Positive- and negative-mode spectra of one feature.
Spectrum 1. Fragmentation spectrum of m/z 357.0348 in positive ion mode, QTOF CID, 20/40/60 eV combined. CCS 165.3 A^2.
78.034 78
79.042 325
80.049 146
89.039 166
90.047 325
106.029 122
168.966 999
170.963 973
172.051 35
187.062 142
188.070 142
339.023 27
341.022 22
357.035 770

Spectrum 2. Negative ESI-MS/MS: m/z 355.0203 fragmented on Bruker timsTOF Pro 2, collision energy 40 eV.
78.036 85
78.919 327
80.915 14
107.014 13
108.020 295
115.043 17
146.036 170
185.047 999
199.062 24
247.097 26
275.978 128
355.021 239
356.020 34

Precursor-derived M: 356.0275 from 357.0348 as [M+H]+; 356.0276 from 355.0203 as [M-H]-.
Which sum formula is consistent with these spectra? C16H13BrN4O. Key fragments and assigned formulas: from the [M-H]- precursor, 275.978 C11H7BrN3O-; 185.047 C9H5N4O-; 108.020 C4H2N3O-; 78.919 Br-; 78.036 C5H4N-. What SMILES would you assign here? O=C(Nc1ccnn1Cc1cccc(Br)c1)c1cccnc1. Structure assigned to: N-{1-[(3-bromophenyl)methyl]-1H-pyrazol-5-yl}pyridine-3-carboxamide.
